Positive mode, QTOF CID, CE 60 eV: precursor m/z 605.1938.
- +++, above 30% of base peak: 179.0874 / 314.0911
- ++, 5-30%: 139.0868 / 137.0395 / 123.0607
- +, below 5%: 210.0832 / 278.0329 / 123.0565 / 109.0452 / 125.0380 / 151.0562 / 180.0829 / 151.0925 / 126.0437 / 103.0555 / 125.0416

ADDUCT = [2M+Na]+
NEUTRAL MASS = 291.1019
FORMULA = C14H14FN3O3
FRAGMENTS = 314.0911 C14H14FN3NaO3+, 123.0607 C8H8F+
SMILES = Cc1nc(C(=O)N2CC(O)CC2c2cccc(F)c2)no1
NAME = 5-(3-fluorophenyl)-1-(5-methyl-1,2,4-oxadiazole-3-carbonyl)pyrrolidin-3-ol
